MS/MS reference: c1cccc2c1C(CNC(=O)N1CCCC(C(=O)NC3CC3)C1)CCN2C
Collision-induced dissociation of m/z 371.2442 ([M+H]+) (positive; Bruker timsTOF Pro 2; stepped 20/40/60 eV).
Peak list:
strong (>30%): 169.1342 [C9H17N2O+] 203.1185 [C12H15N2O+]
medium (5-30%): 84.0810 [C5H10N+] 112.0761 [C6H10NO+] 118.0656 [C8H8N+] 120.0812 [C8H10N+] 132.0811 [C9H10N+] 144.0811 [C10H10N+] 145.0885 [C10H11N+] 160.1127 [C11H14N+]
weak (<5%): 130.0656 [C9H8N+] 131.0734 [C9H9N+] 140.1074 [C8H14NO+] 143.0740 [C10H9N+] 151.1234 [C9H15N2+] 158.0968 [C11H12N+] 371.2442 [C21H31N4O2+]
CCS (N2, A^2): 186.4
